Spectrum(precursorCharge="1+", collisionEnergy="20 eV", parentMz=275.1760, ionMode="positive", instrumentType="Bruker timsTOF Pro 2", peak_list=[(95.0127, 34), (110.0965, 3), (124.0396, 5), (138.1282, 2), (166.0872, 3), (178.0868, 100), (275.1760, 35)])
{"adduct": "[M+H]+", "neutral_mass": "274.1681", "formula": "C16H22N2O2", "fragments": "178.0868 C10H12NO2+, 124.0396 C6H6NO2+, 95.0127 C5H3O2+", "smiles": "C#CC(CCC)NC1CCN(C(=O)c2ccoc2)CC1", "name": "1-(furan-3-carbonyl)-N-(hex-1-yn-3-yl)piperidin-4-amine"}
